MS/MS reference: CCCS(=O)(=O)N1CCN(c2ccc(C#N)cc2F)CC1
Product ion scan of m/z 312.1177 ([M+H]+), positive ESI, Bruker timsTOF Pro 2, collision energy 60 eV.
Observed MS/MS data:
abundant, > 30 %: 163.0673
less abundant, 5–30 %: 147.0363, 148.0428, 116.0504, 146.0411
low abundance, ≤ 5 %: 102.0343, 134.0405
